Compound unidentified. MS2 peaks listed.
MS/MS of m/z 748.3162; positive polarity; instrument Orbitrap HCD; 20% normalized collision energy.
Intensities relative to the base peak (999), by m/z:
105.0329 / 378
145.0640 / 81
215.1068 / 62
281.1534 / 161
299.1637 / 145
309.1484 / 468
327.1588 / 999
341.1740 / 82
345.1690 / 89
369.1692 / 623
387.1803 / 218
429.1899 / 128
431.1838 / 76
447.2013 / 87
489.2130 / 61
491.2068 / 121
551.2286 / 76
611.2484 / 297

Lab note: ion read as [M+NH4]+, so M = 748.3162 - 18.0338 = 730.2824 Da.
There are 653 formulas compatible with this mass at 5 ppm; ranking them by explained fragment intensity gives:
C38H47FO11S +0.1 ppm, 100%
C40H44F2N4O3S2 +0.1 ppm, 100%
C42H42N4O6S -0.2 ppm, 100%
C37H46O15 -1.8 ppm, 100%
Fragment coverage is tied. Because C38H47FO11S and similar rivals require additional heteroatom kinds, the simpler C37H46O15 is chosen (-1.8 ppm; RDBE 15).
Fragment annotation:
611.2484 C33H39O11+, loss of C4H11NO4
551.2286 C31H35O9+, loss of C6H15NO6
489.2130 C26H33O9+, loss of C11H17NO6
105.0329 C7H5O+, loss of C30H45NO14; benzoyl
Which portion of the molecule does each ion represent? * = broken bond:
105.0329 *C(=O)c1ccccc1
Top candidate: Kansuinin A, C37H46O15, SMILES C=C1C(OC(C)=O)C(OC(=O)c2ccccc2)C(OC(C)=O)C(C)(C)C2OC(O)(C(C)C2=O)C2(OC(C)=O)CC(C)C(OC(C)=O)C2C1OC(C)=O
To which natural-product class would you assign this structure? Terpenoids > Diterpenoids
